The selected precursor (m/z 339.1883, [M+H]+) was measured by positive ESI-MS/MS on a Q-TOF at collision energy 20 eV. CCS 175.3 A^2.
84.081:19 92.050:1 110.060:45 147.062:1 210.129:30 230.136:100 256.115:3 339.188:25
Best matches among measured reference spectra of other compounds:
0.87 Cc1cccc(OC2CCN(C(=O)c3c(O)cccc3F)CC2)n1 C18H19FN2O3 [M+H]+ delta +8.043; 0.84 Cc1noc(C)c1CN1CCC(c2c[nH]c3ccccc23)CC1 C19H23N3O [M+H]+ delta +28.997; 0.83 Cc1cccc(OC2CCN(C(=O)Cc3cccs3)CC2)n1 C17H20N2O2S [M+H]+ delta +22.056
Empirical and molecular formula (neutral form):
C18H24F2N2O2
Which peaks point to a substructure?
84.081 = tetrahydropyridinium (piperidine type)
Predicted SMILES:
Cc1ccnc(OC2CCN(C(=O)C3CCCCC3(F)F)CC2)c1
